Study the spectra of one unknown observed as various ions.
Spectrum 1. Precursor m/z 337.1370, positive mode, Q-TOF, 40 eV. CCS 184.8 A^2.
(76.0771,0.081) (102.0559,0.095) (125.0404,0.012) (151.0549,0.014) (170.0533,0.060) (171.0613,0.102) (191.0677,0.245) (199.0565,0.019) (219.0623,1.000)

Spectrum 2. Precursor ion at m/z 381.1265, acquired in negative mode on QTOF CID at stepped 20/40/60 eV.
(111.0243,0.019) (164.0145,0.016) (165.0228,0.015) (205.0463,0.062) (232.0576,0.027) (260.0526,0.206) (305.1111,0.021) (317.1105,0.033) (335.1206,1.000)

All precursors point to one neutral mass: 336.1297 from 337.1370 as [M+H]+; 336.1283 from 381.1265 as [M+HCOO]-.
- So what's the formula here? C17H18F2N2O3
- Product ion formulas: from the [M+H]+ precursor, 219.0623 C13H9F2O+, 191.0677 C12H9F2+, 102.0559 C4H8NO2+, 76.0771 C3H10NO+
- SMILES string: CN(CCO)C(=O)NCc1ccc(Oc2ccccc2F)c(F)c1
